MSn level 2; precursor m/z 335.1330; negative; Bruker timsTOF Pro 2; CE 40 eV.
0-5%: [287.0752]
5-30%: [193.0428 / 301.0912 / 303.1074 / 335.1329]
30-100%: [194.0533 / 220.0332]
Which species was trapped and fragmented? [M-H]-. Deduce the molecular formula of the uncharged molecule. C16H18F2N4O2. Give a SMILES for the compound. COC1CC(C(=O)Nc2cc(-c3cccc(F)c3F)n[nH]2)N(C)C1.
